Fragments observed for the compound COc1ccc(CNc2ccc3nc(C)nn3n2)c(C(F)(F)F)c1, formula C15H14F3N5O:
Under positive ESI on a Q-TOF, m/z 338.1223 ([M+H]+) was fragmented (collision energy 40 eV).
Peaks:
135.068 101
149.071 251
153.058 24
164.052 25 C9H7FNO+
164.094 25
184.058 50 C9H8F2NO+
189.053 999 C9H8F3O+
298.111 24 C15H13FN5O+
338.124 235 C15H15F3N5O+
